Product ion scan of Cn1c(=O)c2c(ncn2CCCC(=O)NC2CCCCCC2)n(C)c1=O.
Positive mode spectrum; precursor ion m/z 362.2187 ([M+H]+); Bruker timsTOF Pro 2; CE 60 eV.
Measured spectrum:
86.060 (100), 96.043 (12), 97.099 (4), 137.071 (64), 150.030 (6), 164.083 (31), 177.053 (5), 192.077 (65)
